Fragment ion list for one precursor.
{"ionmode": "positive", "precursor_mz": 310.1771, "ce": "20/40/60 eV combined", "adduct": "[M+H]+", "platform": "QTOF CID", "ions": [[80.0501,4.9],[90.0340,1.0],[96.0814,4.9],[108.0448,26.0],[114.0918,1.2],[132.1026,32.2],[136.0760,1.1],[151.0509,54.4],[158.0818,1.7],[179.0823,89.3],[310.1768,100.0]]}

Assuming [M+H]+, subtracting the adduct gives 310.1771 - 1.0073 = 309.1698 Da for the neutral.
Within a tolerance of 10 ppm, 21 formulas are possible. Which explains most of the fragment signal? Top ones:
C15H23N3O4 +3.1 ppm, 100%
C9H24N7O3P +6.5 ppm, 21%
C10H21F2N7O2 -8.6 ppm, 20%
C20H23NO2 -9.9 ppm, 33%
Second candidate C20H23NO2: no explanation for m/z 179.0823. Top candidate C15H23N3O4: C9H11N2O2+.
The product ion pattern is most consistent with C15H23N3O4 (mass error +3.1 ppm, RDBE 6).
Assign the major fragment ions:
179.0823 C9H11N2O2+, loss of C6H13NO2
151.0509 C7H7N2O2+, loss of C8H17NO2
132.1026 C6H14NO2+, loss of C9H10N2O2
108.0448 C6H6NO+, loss of C9H18N2O3
96.0814 C6H10N+, loss of C9H14N2O4
80.0501 C5H6N+, loss of C10H18N2O4
Suggested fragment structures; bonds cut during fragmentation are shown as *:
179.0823 *C(=O)Nc1ccc(OCC)c(C)n1
151.0509 *Oc1ccc(NC(*)=O)nc1C
132.1026 *N1CC(CO)C(CO)C1
108.0448 *Oc1ccc(*)nc1C
Compound: CCOc1ccc(NC(=O)N2CC(CO)C(CO)C2)nc1C; Formula: C15H23N3O4
